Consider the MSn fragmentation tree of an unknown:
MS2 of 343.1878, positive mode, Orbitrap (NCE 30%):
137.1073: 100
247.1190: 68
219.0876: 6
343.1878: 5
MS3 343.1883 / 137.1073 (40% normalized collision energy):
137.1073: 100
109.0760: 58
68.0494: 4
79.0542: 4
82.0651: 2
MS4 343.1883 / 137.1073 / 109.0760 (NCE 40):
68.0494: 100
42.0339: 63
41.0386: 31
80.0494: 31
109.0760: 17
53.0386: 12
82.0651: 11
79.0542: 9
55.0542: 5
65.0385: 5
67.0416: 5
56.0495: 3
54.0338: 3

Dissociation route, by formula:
C17H23N6O2+, minus C9H10N4O2 gives C8H13N2+, minus C2H4 gives C6H9N2+
1. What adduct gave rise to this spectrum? [M+H]+
2. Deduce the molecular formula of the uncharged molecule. C17H22N6O2
3. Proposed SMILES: CCn1c(NCCCn2nc(C)cc2C)nc2cc(C(=O)O)cnc21
